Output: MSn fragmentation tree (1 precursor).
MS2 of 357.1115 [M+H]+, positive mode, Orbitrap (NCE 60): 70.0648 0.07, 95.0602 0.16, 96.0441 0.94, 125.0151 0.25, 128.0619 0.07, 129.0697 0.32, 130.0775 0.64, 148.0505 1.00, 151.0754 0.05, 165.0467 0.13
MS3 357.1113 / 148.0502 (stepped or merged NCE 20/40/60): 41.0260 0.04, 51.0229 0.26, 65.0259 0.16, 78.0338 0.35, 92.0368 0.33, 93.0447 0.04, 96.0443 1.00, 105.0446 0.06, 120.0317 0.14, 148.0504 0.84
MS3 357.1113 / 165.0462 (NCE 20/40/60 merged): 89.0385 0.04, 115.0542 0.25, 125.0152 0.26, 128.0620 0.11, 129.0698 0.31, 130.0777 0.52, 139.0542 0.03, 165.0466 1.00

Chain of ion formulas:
C18H18ClN4O2+, minus C11H12ClNO gives C7H6N3O+
C18H18ClN4O2+, minus C8H8N4O2 gives C10H10Cl+
Question: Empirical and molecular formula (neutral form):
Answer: C18H17ClN4O2
Question: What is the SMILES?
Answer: O=C(Cn1nc2ccccn2c1=O)N1CCCC1c1ccccc1Cl
